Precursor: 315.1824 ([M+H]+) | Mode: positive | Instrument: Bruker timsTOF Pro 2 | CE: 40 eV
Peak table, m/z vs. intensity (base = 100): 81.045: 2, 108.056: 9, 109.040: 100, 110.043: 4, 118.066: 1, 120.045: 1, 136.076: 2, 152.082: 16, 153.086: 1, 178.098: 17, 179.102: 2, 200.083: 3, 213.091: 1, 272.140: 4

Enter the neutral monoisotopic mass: 314.1743
Molecular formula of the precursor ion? C17H23N4O2+
What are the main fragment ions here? 272.140 C15H18N3O2+; 178.098 C9H12N3O+; 152.082 C7H10N3O+; 109.040 C5H5N2O+; 108.056 C5H6N3+
Determine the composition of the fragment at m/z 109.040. C5H5N2O+
m/z 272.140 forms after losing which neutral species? C2H5N
Anyone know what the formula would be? C17H22N4O2
Double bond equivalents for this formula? 9
Which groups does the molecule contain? amide; aniline nitrogen; benzene ring; piperazine; imidazole
Top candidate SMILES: CCOc1ccccc1N1CCN(C(=O)c2cn(C)cn2)CC1
